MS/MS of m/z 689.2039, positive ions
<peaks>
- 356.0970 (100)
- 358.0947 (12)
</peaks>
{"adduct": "[2M+Na]+", "formula": "C14H23NO4S2", "rdbe": "4", "instrument": "Bruker timsTOF Pro 2", "collision_energy": "40 eV", "ccs": "254.2"}
